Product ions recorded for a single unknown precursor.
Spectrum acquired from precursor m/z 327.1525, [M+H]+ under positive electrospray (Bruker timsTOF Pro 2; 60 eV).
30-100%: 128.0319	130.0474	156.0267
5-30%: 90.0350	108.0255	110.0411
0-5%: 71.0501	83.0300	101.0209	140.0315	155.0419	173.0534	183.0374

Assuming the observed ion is [M+H]+, M is 327.1525 - 1.0073 = 326.1452 Da.
Accurate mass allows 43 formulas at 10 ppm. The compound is C16H20F2N2O3 (+3.1 ppm, 7 rings plus double bonds).
Annotated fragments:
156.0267 C7H4F2NO+, loss of C9H17NO2
130.0474 C6H6F2N+, loss of C10H15NO3
128.0319 C6H4F2N+, loss of C10H17NO3
Structure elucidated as CC(C)CNC(=O)c1cc(F)c(NC(=O)C2CCCO2)c(F)c1; its formula is C16H20F2N2O3.
